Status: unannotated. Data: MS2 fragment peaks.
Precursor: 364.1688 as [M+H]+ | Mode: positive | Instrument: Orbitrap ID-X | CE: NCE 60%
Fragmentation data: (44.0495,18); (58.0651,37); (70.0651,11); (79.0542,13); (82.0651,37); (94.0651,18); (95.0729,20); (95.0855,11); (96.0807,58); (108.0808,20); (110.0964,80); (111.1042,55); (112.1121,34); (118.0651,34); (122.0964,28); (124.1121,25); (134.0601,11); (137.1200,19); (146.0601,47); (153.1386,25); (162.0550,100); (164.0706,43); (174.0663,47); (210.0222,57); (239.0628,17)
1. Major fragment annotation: 210.0222 C9H8NO3S+, 146.0601 C9H8NO+, 112.1121 C7H14N+, 111.1042 C7H13N+, 110.0964 C7H12N+, 96.0807 C6H10N+, 82.0651 C5H8N+, 58.0651 C3H8N+
2. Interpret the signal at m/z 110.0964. C7H12N+
3. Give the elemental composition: C18H25N3O3S
4. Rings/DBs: 8
5. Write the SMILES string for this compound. CN1CCCC2(CCN(S(=O)(=O)c3ccc4c(c3)CCC(=O)N4)C2)C1
